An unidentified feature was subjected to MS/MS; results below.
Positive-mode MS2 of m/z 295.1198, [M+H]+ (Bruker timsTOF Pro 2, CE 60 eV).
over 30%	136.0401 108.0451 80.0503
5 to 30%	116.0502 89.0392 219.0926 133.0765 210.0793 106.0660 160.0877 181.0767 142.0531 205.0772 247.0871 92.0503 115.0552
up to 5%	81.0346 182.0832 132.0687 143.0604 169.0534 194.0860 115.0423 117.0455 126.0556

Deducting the [M+H]+ adduct from the precursor gives 295.1198 - 1.0073 = 294.1125 Da.
Against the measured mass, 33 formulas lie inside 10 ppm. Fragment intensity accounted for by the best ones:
C13H15FN4O3 -1.0 ppm, 96%
C14H19N2O3P -2.7 ppm, 91%
C16H14N4O2 +2.9 ppm, 99%
C15H19ClN2O2 -3.3 ppm, 86%
C13H18N4O2S -8.6 ppm, 94%
The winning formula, C16H14N4O2, shows a +2.9 ppm deviation and RDBE 12.
Diagnostic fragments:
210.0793 C13H10N2O+, loss of C3H5N2O
181.0767 C12H9N2+, loss of C4H6N2O2
160.0877 C9H10N3+, loss of C7H5NO2
142.0531 C9H6N2+, loss of C7H9N2O2
136.0401 C7H6NO2+, loss of C9H9N3
108.0451 C6H6NO+, loss of C10H9N3O
80.0503 C5H6N+, loss of C11H9N3O2
Here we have 6-methyl-2-oxo-N-[4-(1H-pyrazol-3-yl)phenyl]-1,2-dihydropyridine-3-carboxamide, C16H14N4O2, whose SMILES is Cc1ccc(C(=O)Nc2ccc(-c3cc[nH]n3)cc2)c(=O)[nH]1.
